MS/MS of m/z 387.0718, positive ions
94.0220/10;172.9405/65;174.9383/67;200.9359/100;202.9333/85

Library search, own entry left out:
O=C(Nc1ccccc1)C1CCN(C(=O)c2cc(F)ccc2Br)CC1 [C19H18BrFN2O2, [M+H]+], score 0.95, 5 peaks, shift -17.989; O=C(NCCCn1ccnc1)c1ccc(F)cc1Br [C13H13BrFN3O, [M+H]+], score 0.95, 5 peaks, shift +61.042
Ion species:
[M+H]+
Write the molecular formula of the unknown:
C16H20BrFN2O3
What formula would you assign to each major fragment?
200.9359 C7H3BrFO+, 172.9405 C6H3BrF+, 94.0220 C6H3F+
Functional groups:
carboxylic acid; amide; tertiary amine; benzene ring; piperidine; aryl fluoride; aryl bromide
Resolved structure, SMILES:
CCN(CC(=O)O)C1CCN(C(=O)c2cc(F)ccc2Br)CC1
Instrument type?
Bruker timsTOF Pro 2
Energy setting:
60 eV
CCS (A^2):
180.7
